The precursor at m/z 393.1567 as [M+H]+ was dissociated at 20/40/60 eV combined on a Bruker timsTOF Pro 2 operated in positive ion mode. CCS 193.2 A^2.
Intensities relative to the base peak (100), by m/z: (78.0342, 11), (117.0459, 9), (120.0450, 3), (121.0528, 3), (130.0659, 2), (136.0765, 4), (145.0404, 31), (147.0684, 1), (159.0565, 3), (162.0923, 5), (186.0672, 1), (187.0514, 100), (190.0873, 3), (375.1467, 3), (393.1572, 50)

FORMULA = C21H20N4O4
SMILES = COc1ccccc1N1CCC(NC(=O)c2c(-c3ccccn3)noc2C)C1=O
NAME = N-[1-(2-methoxyphenyl)-2-oxopyrrolidin-3-yl]-5-methyl-3-(pyridin-2-yl)-1,2-oxazole-4-carboxamide
